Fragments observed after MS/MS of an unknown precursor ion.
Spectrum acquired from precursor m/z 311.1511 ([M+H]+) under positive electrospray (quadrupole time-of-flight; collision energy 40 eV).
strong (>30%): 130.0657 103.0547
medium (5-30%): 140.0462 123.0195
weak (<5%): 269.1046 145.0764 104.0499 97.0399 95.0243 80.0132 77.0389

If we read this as [M+H]+, the neutral should be 311.1511 - 1.0073 = 310.1438 Da.
32 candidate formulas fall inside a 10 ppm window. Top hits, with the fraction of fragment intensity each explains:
C14H19FN4O3 -1.0 ppm, 98%
C17H18N4O2 +2.7 ppm, 100%
C14H22N4O2S -8.1 ppm, 98%
Most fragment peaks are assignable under C17H18N4O2, so it is kept (+2.7 ppm, RDBE 11).
Key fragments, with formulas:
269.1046 C14H13N4O2+, loss of propene (C3H6)
140.0462 C5H6N3O2+, loss of C12H13N
130.0657 C9H8N+, loss of C8H11N3O2
123.0195 C5H3N2O2+, loss of C12H16N2
103.0547 C8H7+, loss of C9H12N4O2
95.0243 C4H3N2O+, loss of C13H16N2O
80.0132 C4H2NO+, loss of C13H17N3O
Cleavage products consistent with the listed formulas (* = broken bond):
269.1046 *n1nc(C(=O)NC(C)c2ccc(C#N)cc2)ccc1=O
140.0462 *NC(=O)c1ccc(=O)n(*)n1
130.0657 *C(C)c1ccc(C#N)cc1
123.0195 *C(=O)c1ccc(=O)n(*)n1
Candidate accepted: CCCn1nc(C(=O)NC(C)c2ccc(C#N)cc2)ccc1=O, C17H18N4O2.
